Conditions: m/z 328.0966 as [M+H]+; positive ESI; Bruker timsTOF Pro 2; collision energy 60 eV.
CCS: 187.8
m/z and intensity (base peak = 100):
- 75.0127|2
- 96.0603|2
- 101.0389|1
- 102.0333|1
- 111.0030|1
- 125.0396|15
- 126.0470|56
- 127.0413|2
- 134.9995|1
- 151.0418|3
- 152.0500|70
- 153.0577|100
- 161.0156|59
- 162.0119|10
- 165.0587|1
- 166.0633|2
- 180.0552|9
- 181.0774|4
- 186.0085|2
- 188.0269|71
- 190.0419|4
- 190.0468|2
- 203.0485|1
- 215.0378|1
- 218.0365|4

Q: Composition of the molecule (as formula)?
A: C16H14ClN5O
Q: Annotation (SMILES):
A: c1(Cl)ccc(-c2cncc(C(=O)NCc3nncn3C)c2)cc1
